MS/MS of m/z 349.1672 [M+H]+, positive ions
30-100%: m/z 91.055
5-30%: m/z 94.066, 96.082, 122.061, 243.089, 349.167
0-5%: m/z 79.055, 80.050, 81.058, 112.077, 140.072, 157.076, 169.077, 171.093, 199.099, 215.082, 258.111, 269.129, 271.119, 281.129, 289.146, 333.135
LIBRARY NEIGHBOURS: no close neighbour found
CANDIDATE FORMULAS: C16H29Cl2F3 (+0.2 ppm), C20H20N4O2 (+3.7 ppm), C14H27F3O4S (+4.9 ppm), C17H30ClO3P (-6.3 ppm); 58 CHNOPSFCl formulas within 10 ppm
FORMULA: C20H20N4O2
GROUPS: carboxylic acid; benzene ring; pyrazole; pyrimidine
SMILES: CC(C)c1nc(C=Cc2cnn(Cc3ccccc3)c2)ncc1C(=O)O
INSTRUMENT: Bruker timsTOF Pro 2
COLLISION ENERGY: 40 eV
CCS: 197.5
